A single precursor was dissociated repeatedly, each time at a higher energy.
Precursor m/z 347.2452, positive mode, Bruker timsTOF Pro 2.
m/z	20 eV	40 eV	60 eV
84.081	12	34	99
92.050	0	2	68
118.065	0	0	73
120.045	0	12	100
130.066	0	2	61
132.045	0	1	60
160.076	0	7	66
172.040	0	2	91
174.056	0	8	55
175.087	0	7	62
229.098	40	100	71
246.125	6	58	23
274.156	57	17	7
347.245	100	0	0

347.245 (C19H31N4O2+) dominates at low energy and 120.045 (C7H6NO+) at high energy.
- Ionized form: [M+H]+
- Provide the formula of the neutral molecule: C19H30N4O2
- Write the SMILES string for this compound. C1CC(Nc2cccc(C(=O)N(CC)CC)c2)CCN1C(=O)NCC
